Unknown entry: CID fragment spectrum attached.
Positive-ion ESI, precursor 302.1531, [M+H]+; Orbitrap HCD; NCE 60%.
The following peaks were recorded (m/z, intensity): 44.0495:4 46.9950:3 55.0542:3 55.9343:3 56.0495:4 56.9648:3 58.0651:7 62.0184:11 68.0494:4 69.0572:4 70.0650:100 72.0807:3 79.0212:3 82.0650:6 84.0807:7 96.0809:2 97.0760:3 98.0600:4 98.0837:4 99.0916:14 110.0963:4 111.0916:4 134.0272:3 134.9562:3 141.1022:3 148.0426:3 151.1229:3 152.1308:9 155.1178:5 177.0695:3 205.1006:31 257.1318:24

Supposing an [M+H]+ ion, M works out to 302.1531 - 1.0073 = 301.1458 Da.
Against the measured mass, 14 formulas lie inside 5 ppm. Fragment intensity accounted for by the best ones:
C13H23N3O3S -0.6 ppm, 97%
C11H17F2N7O -1.5 ppm, 91%
C14H16FN7 +2.3 ppm, 77%
Since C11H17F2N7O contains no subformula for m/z 62.0184, and C13H23N3O3S yields C2H6S+, the latter is preferred.
Formula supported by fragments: C13H23N3O3S, -0.6 ppm, RDBE 4.
The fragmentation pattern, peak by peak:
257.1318 C12H21N2O2S+, loss of formamide (or NH3 + CO) (CH3NO)
205.1006 C8H17N2O2S+, loss of C5H7NO
99.0916 C5H11N2+, loss of C8H13NO3S
70.0650 C4H8N+, loss of C9H16N2O3S
62.0184 C2H6S+, loss of C11H18N3O3
Cleavage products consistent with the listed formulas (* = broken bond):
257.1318 *CCCC(*)N1CCCN(S(=O)(=O)C2CC2)CC1
205.1006 *N1CCCN(S(=O)(=O)C2CC2)CC1
99.0916 *N1CCCN(*)CC1
Hence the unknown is O=C1NCCCC1N1CCCN(S(=O)(=O)C2CC2)CC1, corresponding to C13H23N3O3S.
